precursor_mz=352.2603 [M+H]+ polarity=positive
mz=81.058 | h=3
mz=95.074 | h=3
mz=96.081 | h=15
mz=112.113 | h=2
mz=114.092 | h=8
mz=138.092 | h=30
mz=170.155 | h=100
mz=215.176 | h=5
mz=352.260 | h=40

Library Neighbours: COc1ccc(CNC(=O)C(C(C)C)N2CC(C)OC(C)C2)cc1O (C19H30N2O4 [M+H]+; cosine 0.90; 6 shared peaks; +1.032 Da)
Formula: C19H33N3O3
Fragments: 170.155 C10H20NO+, 138.092 C8H12NO+, 96.081 C6H10N+
Rdbe: 5
Smiles: CCC(NC(=O)C(C(C)C)N1CC(C)OC(C)C1)c1c(C)noc1C
Name: N-[1-(3,5-dimethyl-1,2-oxazol-4-yl)propyl]-2-(2,6-dimethylmorpholin-4-yl)-3-methylbutanamide
Instrument: Bruker timsTOF Pro 2
Collision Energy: stepped 20/40/60 eV
Ccs: 187.1
